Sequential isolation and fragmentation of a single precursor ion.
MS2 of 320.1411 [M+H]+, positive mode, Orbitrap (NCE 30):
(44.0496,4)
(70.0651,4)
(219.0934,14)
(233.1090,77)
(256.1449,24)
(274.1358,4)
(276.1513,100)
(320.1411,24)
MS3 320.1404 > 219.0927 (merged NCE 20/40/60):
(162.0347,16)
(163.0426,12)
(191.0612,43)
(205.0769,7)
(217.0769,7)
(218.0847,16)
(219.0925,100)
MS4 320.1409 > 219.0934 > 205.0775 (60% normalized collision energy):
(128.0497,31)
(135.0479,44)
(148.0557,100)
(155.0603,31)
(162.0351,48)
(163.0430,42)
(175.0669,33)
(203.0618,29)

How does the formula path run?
C16H19FN3O3+ -(C4H7NO2)-> C12H12FN2O+ -(CH2)-> C11H10FN2O+
Formula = C16H18FN3O3
Name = norfloxacin
Smiles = O=c1c(C(=O)O)cn(CC)c2cc(N3CCNCC3)c(F)cc12
